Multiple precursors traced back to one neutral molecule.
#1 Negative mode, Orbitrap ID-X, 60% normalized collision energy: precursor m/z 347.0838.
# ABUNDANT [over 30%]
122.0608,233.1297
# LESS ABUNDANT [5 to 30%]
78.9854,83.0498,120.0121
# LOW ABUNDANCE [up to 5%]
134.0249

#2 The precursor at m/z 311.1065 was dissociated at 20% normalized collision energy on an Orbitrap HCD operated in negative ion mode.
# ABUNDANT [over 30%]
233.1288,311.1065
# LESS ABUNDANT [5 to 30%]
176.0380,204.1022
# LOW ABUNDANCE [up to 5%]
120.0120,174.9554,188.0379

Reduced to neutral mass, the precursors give 312.1144 from 347.0838 as [M+Cl]-; 312.1138 from 311.1065 as [M-H]-.
FORMULA: C14H20N2O4S
FRAGMENTS: from the [M+Cl]- precursor, 233.1297 C13H17N2O2-, 122.0608 C7H8NO-, 120.0121 C3H6NO2S-, 83.0498 C5H7O-, 78.9854 CH3O2S-
SMILES: COc1ccccc1NC(=O)C1CCCN(S(C)(=O)=O)C1
